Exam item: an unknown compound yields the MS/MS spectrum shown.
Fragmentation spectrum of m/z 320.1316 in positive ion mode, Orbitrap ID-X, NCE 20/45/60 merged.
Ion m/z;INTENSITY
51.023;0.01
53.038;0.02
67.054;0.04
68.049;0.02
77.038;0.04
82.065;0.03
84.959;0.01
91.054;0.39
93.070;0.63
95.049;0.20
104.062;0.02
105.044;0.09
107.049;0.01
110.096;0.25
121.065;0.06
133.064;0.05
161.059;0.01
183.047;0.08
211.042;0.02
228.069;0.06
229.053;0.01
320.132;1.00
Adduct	[M+H]+
Formula	C17H21NO3S
Smiles	CS(=O)(=O)c1ccc(CCC(=O)N2C3C=CCC2CC3)cc1
